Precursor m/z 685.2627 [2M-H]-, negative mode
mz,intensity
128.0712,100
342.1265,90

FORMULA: C15H19F2N3O4
SMILES: O=C(O)C1CCCN(C(=O)NCc2cccnc2OCC(F)F)C1
INSTRUMENT: Bruker timsTOF Pro 2
COLLISION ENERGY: 40 eV
CCS: 243.9
